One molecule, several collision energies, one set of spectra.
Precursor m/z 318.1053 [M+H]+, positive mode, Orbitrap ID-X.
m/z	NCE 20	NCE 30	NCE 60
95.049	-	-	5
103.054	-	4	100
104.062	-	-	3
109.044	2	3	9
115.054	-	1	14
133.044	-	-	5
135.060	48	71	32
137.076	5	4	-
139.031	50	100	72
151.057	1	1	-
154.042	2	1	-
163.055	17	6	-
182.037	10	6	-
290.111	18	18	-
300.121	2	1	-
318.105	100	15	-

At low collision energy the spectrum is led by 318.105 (C18H18ClFNO+); at high energy, 103.054 (C8H7+) takes over.
1. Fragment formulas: 290.111 C17H18ClFN+, 182.037 C9H9ClNO+, 163.055 C10H8FO+, 139.031 C8H8Cl+, 135.060 C9H8F+, 115.054 C9H7+, 103.054 C8H7+
2. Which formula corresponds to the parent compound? C18H17ClFNO
3. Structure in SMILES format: O=C(NCCc1ccc(Cl)cc1)C1(c2ccc(F)cc2)CC1
